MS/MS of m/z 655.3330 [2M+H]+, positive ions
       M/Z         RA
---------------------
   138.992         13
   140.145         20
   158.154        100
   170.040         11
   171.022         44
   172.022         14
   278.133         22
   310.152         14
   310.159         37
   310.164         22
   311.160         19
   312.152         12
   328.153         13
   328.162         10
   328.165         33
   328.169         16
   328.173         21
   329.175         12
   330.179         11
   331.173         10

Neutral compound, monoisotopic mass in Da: 327.1617. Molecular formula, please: C15H25N3O3S. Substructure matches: alcohol; methoxy; urea; thiazole. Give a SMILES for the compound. COCc1csc(NC(=O)N(C)CC2(O)CCCCCC2)n1. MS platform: Bruker timsTOF Pro 2. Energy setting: 40 eV. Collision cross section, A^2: 241.2.
